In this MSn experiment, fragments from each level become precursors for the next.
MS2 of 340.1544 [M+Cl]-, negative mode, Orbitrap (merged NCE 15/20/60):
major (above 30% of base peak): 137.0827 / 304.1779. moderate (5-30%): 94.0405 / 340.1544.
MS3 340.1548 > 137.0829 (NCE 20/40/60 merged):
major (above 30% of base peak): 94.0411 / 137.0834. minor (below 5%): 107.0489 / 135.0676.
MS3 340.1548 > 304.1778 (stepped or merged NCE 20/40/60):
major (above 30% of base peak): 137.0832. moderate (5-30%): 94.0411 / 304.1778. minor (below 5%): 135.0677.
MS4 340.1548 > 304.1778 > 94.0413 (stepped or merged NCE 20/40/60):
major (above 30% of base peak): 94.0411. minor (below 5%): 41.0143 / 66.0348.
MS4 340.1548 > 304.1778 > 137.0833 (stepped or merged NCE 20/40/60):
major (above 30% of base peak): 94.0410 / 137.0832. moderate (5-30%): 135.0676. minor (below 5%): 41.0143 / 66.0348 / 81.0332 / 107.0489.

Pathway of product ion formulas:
C15H23ClN5O2- -(C9H14ClNO2)-> C6H9N4-
C15H23ClN5O2- -(ClH)-> C15H22N5O2- -(C11H18N2O2)-> C4H4N3-
C15H23ClN5O2- -(ClH)-> C15H22N5O2- -(C9H13NO2)-> C6H9N4-
Question: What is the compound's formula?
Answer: C15H23N5O2
Question: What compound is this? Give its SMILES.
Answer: CC(=O)NC1(C(=O)N2CCC(c3ncn[nH]3)C2)CCCCC1
